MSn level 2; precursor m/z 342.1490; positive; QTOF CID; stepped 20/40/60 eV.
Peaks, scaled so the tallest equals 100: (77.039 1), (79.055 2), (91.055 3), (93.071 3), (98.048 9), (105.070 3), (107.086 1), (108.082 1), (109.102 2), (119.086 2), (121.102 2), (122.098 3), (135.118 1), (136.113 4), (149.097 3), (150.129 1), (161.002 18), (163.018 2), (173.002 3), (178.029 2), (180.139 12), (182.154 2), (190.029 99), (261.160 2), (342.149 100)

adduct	[M+H]+
neutral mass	341.1409
candidate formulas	C15H23N3O4S (+2.3 ppm), C18H20ClN5 (+2.9 ppm), C16H24FN3S2 (+6.3 ppm); 54 CHNOPSFCl formulas within 10 ppm
formula	C15H23N3O4S
smiles	Cc1onc(N)c1S(=O)(=O)N1CC2(CCOCC2)C2CCCC21
